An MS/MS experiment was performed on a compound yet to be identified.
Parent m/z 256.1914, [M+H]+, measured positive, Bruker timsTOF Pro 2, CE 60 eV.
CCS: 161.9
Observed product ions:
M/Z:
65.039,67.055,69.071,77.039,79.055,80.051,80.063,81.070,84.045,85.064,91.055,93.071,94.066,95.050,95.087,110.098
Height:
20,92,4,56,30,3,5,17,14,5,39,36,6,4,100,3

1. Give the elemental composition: C14H25NO3
2. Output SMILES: COC1(CC(=O)NCC2(CO)CCCC2)CCC1
